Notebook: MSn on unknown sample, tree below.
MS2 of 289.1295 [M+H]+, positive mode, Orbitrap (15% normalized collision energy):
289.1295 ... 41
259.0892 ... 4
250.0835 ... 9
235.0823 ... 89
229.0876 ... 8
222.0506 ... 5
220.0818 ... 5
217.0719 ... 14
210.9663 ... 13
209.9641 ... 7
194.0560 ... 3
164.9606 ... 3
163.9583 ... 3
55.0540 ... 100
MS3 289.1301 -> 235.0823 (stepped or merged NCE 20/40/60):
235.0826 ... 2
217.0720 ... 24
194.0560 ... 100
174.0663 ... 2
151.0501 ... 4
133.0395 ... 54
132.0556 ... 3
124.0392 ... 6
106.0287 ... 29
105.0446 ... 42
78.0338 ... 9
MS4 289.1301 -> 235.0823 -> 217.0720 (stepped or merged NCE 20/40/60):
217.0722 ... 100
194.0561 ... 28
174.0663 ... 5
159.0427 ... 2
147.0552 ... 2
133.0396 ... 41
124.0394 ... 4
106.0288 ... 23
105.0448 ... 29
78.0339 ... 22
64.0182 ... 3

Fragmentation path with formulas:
C14H17N4O3+ -(C4H6)-> C10H11N4O3+ -(H2O)-> C10H9N4O2+
{"formula": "C14H16N4O3", "smiles": "CN(CC1CC1)C(=O)c1ccc2c(=O)[nH]c(=O)n(C)c2n1"}
